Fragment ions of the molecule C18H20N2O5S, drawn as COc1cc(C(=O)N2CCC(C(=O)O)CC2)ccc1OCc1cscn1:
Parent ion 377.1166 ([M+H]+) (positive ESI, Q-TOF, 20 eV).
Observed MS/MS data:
mz: 98.0066 151.0396 156.0662 248.0382 250.0345 377.1165
RelativeIntensity: 0.142 0.043 0.095 1.000 0.043 0.179
annotation: [C4H4NS+] [C8H7O3+] [C7H10NO3+] [C12H10NO3S+] - [C18H21N2O5S+]
